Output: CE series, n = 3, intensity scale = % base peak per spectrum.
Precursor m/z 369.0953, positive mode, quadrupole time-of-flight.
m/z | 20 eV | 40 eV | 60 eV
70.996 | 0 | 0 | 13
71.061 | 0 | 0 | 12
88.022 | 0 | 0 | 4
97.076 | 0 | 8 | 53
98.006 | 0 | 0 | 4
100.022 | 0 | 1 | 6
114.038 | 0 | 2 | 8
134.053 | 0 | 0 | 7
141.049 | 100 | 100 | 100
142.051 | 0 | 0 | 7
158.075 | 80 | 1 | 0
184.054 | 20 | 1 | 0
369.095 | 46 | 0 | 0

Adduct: [M+H]+
Fragments: 184.054 C7H10N3OS+; 158.075 C6H12N3S+; 141.049 C6H9N2S+; 97.076 C5H9N2+; 71.061 C3H7N2+
Formula: C16H18ClFN4OS
Smiles: CN(C)c1nc(CNC(=O)NC2CC2c2ccc(Cl)c(F)c2)cs1
